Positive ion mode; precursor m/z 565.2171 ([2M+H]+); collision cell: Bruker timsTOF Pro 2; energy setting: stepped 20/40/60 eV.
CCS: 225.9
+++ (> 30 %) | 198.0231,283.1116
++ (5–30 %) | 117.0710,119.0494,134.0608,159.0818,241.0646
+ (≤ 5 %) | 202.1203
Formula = C13H18N2O3S
Rdbe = 6
Groups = amide, sulfonamide, benzene ring
Name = N-(pent-4-en-2-yl)-3-(sulfamoylmethyl)benzamide
Smiles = c1ccc(C(=O)NC(C)CC=C)cc1CS(N)(=O)=O
